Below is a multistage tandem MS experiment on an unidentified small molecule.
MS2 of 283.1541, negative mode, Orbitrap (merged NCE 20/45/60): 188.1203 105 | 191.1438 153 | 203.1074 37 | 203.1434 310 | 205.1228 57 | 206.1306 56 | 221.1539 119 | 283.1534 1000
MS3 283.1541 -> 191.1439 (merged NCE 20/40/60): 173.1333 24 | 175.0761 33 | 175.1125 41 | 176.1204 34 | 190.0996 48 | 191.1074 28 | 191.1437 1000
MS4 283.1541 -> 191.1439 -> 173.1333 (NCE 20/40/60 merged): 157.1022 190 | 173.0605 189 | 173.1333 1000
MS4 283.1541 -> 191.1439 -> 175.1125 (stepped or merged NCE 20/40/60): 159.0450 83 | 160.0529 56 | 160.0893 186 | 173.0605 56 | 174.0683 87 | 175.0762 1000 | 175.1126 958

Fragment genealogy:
C15H23O5- -(C2H4O4)-> C13H19O- -(H2O)-> C13H17-
C15H23O5- -(C2H4O4)-> C13H19O- -(CH4)-> C12H15O-
adduct: [M-H]-
formula: C15H24O5
smiles: CC1(C)CCCC2(C)C1C(O)C=C(CO)C2(O)C(=O)O
